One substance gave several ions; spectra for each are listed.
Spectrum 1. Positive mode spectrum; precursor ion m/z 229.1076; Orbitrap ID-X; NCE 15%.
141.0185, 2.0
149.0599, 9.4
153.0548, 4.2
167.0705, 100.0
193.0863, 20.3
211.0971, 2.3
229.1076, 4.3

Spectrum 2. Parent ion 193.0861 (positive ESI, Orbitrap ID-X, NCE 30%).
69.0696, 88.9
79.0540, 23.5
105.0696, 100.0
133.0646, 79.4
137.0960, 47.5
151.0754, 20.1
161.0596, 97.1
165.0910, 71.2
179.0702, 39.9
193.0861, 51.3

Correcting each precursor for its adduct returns 228.1003 from 229.1076 as [M+H]+, 228.1000 from 193.0861 as [M+H-2H2O]+.
{"formula": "C11H16O5", "fragments": "from the [M+H]+ precursor, 193.0863 C11H13O3+, 167.0705 C9H11O3+, 153.0548 C8H9O3+, 149.0599 C9H9O2+", "np_class": "Polyketides; Cyclic polyketides", "smiles": "COc1cc(=O)oc(C(C)C(C)O)c1CO", "name": "(7S,8R)-(-)-Chlamydospordiol"}
